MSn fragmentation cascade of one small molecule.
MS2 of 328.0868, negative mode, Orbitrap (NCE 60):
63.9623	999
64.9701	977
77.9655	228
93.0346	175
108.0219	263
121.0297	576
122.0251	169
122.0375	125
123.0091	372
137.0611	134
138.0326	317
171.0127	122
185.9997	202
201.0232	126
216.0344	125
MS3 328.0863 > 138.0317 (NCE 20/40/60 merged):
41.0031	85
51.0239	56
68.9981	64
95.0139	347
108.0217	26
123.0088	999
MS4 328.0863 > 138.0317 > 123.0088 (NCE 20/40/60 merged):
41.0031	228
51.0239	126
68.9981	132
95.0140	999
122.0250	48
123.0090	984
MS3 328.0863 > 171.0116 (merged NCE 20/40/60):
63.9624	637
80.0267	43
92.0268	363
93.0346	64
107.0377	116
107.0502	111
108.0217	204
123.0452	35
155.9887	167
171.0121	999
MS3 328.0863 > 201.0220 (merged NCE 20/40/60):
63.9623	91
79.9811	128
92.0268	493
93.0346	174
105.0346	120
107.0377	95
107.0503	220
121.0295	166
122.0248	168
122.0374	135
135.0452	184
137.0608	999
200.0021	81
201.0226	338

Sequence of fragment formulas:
C14H18NO6S- -(C7H11NO3)-> C7H7O3S-
C14H18NO6S- -(C6H9NO2)-> C8H9O4S-
ADDUCT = [M-H]-
FORMULA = C14H19NO6S
SMILES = COc1ccc(S(=O)(=O)N2CCC(C(=O)O)CC2)c(OC)c1
